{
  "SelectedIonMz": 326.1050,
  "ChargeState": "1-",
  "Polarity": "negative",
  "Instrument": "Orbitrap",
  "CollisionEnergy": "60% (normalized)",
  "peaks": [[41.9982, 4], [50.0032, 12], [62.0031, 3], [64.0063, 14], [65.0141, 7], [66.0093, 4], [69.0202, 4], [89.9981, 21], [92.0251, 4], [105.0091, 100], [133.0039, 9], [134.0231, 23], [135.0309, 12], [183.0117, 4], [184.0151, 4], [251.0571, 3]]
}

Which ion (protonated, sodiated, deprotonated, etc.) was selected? [M-H]-. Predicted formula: C16H14FN5O2. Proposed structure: O=C(c1[nH]nc2nc[nH]c(=O)c12)N(Cc1ccccc1F)C1CC1.
